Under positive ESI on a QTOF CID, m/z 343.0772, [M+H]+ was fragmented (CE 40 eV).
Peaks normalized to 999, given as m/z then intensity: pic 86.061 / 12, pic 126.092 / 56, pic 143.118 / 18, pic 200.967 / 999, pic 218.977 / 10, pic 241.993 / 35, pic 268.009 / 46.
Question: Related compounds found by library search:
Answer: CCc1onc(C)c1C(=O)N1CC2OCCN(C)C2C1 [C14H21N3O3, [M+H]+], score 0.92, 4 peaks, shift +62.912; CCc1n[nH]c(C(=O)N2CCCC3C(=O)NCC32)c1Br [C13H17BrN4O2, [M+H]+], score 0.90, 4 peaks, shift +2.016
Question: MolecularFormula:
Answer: C13H19BrN4O2
Question: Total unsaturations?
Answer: 6
Question: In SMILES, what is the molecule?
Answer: CCc1n[nH]c(C(=O)N2CC3OCCN(C)C3C2)c1Br
